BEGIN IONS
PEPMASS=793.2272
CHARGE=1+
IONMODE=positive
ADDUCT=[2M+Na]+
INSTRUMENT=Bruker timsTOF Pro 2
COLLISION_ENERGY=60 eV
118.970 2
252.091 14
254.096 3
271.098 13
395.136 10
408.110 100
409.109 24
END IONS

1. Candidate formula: C20H20ClN3O3
2. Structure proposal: Cc1ccc(C2COCCN2C(=O)c2cnn(-c3ccccc3Cl)c2C)o1
3. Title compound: 4-[1-(2-chlorophenyl)-5-methyl-1H-pyrazole-4-carbonyl]-3-(5-methylfuran-2-yl)morpholine
